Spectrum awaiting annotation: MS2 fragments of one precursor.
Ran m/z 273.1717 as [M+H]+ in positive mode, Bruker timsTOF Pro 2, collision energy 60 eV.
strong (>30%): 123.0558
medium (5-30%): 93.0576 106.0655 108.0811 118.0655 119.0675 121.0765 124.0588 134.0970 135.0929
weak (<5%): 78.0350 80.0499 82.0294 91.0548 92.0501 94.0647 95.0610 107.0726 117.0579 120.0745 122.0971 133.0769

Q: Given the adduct [M+H]+, what is the neutral mass? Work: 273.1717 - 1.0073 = 272.1644 Da.
Within 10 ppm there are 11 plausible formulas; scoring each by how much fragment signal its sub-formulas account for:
C12H21FN4O2 -1.6 ppm, 76%
C15H20N4O +2.6 ppm, 88%
C13H25N2O2P -3.5 ppm, 76%
C8H17FN10 +8.3 ppm, 44%
C12H24N4OS -9.8 ppm, 74%
Final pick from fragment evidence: C15H20N4O, at +2.6 ppm, RDBE 8.
Going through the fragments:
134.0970 C9H12N+, loss of C6H9N3O
123.0558 C6H7N2O+, loss of C9H14N2
121.0765 C7H9N2+, loss of C8H12N2O
118.0655 C8H8N+, loss of C7H13N3O
108.0811 C7H10N+, loss of C8H11N3O
106.0655 C7H8N+, loss of C8H13N3O
93.0576 C6H7N+, loss of C9H14N3O
In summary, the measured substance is CCc1cnccc1C(C)NC(=O)c1cnn(C)c1C, of composition C15H20N4O.
